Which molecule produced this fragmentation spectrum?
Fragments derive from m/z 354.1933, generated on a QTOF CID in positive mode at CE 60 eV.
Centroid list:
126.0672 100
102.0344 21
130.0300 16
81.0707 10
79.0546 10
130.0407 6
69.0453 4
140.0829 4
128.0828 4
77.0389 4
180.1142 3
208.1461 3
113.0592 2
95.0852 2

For [M+H]+ the neutral molecule weighs 354.1933 - 1.0073 = 353.1860.
Mass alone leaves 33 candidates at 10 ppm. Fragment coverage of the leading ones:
C16H24FN5O3 -0.8 ppm, 100%
C17H28N3O3P -2.3 ppm, 100%
C19H23N5O2 +2.4 ppm, 100%
Fragment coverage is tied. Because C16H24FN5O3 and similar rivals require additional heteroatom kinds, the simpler C19H23N5O2 is chosen (+2.4 ppm; RDBE 11).
Interpretation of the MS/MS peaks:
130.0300 C8H4NO+, loss of C11H20N4O
126.0672 C5H8N3O+, loss of C14H16N2O
102.0344 C7H4N+, loss of C12H20N4O2
81.0707 C6H9+, loss of C13H15N5O2
79.0546 C6H7+, loss of C13H17N5O2
Which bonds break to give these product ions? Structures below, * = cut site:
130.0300 *C(=O)c1cccc(C#N)c1
126.0672 *Cc1nn(C)c(=O)n1C
102.0344 *c1cccc(C#N)c1
81.0707 *C1CCCCC1*
It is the C19H23N5O2 compound drawn as Cn1nc(CC2CCCCC2NC(=O)c2cccc(C#N)c2)n(C)c1=O.
